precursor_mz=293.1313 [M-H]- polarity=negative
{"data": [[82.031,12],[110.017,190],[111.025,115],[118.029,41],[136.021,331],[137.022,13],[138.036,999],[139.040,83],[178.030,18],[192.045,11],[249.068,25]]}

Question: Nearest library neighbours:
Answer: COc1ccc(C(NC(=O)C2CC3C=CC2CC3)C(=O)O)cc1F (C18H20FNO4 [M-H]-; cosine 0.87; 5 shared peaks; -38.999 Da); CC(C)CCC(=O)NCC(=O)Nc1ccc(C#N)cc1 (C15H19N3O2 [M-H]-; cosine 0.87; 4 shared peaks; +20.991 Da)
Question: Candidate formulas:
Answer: C15H19FN2O3 (+2.1 ppm), C13H21F3N2S (+2.8 ppm), C13H24FO4P (-3.6 ppm), C8H16F2N8O2 (+7.3 ppm); 25 CHNOPSFCl formulas within 10 ppm
Question: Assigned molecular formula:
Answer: C15H19FN2O3
Question: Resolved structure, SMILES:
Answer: CC(C)Oc1ccc(CNC(=O)C2CCC(=O)N2)cc1F
Question: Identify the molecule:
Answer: N-{[3-fluoro-4-(propan-2-yloxy)phenyl]methyl}-5-oxopyrrolidine-2-carboxamide
Question: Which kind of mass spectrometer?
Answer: Bruker timsTOF Pro 2
Question: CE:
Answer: 60 eV
Question: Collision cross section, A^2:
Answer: 176.9
